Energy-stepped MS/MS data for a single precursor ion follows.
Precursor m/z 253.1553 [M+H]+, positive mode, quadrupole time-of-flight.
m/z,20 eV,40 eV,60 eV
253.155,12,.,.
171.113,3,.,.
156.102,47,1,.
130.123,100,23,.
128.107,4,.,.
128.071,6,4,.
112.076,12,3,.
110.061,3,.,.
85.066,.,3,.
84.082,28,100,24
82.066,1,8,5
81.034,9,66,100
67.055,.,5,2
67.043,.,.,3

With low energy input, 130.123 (C7H16NO+) is the prominent product ion; with high energy input, 81.034 (C5H5O+) is.
Question: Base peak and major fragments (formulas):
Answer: 156.102 C8H14NO2+; 130.123 C7H16NO+; 112.076 C6H10NO+; 84.082 C5H10N+; 81.034 C5H5O+
Question: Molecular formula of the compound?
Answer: C13H20N2O3
Question: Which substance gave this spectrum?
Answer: 3-(ethoxymethyl)-N-[(furan-3-yl)methyl]pyrrolidine-1-carboxamide
Question: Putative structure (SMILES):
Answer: CCOCC1CCN(C(=O)NCc2ccoc2)C1
